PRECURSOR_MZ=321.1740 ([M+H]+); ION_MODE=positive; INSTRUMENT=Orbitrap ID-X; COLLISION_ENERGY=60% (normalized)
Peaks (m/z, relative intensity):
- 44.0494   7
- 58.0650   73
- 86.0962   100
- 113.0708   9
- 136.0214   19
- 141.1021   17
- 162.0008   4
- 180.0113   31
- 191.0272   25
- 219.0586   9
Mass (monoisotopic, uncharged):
320.1671
Report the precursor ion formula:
C16H25N4OS+
Main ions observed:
219.0586 C11H11N2OS+, 191.0272 C9H7N2OS+, 141.1021 C7H13N2O+, 136.0214 C7H6NS+, 113.0708 C5H9N2O+, 86.0962 C5H12N+, 58.0650 C3H8N+, 44.0494 C2H6N+
Which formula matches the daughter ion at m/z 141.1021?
C7H13N2O+
The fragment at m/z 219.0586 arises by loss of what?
C5H14N2
Diagnostic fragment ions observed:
58.0650 = dimethyliminium
What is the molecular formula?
C16H24N4OS
What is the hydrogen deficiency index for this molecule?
7
What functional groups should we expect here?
amide, secondary amine, tertiary amine, benzene ring, thiazole
Translate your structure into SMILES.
CN(C)CCCNCCCNC(=O)c1nc2ccccc2s1
Compound:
N-(3-{[3-(dimethylamino)propyl]amino}propyl)-1,3-benzothiazole-2-carboxamide
